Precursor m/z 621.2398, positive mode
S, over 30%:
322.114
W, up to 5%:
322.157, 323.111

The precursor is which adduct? [2M+Na]+. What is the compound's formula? C14H16F3N3O. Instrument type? Bruker timsTOF Pro 2. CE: 20/40 eV combined. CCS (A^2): 232.2.
